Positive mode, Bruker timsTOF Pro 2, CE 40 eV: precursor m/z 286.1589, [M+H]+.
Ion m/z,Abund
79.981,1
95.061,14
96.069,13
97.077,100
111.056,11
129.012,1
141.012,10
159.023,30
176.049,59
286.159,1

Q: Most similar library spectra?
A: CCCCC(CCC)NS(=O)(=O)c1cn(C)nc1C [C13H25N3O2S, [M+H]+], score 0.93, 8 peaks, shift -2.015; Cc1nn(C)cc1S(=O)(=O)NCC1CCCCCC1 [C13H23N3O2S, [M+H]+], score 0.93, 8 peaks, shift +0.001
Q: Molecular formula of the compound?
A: C13H23N3O2S
Q: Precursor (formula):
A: C13H24N3O2S+
Q: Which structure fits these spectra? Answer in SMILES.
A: CCC1CCCC(NS(=O)(=O)c2c(C)n[nH]c2C)C1
